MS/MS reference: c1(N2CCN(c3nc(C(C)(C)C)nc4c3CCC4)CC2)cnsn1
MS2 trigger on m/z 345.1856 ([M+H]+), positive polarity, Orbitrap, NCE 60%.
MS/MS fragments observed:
DOMINANT [> 30 %]: [191.1290]
INTERMEDIATE [5–30 %]: [217.1450 [C12H17N4+], 112.0212]
MINOR [≤ 5 %]: [70.9946, 165.1134, 149.0819, 189.1134]
